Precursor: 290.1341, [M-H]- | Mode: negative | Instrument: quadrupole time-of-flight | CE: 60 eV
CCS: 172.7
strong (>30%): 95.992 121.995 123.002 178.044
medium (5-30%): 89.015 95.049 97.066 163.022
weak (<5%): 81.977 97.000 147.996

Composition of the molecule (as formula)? C15H21N3OS. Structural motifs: alcohol; aniline nitrogen; thiophene; pyrimidine. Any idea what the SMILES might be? CCc1nc(NCC2(CO)CCCC2)c2ccsc2n1. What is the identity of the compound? {1-[({2-ethylthieno[2,3-d]pyrimidin-4-yl}amino)methyl]cyclopentyl}methanol.
